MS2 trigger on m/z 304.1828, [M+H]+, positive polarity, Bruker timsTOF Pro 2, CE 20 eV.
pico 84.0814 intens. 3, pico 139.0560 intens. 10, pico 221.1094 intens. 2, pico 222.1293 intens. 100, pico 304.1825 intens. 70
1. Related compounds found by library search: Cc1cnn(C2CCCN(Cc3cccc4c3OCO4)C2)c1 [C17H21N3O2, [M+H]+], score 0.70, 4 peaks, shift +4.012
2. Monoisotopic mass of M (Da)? 303.1747
3. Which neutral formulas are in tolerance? C14H23F2N3O2 (-1.0 ppm), C17H22FN3O (+2.7 ppm), C7H23F2N9S (-3.3 ppm), C7H20F3N9O (+4.1 ppm), C17H25N3S (-4.6 ppm); 16 CHNOPSFCl formulas within 10 ppm
4. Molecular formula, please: C17H22FN3O
5. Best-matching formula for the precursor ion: C17H23FN3O+
6. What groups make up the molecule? methoxy; tertiary amine; benzene ring; piperidine; pyrazole; aryl fluoride
7. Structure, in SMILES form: C1CCC(n2cc(C)cn2)CN1Cc1cccc(OC)c1F
